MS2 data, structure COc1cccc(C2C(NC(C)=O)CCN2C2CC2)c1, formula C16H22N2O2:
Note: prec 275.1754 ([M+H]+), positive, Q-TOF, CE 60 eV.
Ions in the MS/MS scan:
70.066 15
77.039 27
91.055 85
103.055 20
115.055 100
116.062 76
117.057 16
118.066 27
121.066 33
127.055 76
128.062 66
130.066 24
131.050 19
132.081 17
144.058 74
144.081 20
146.061 46
160.077 14
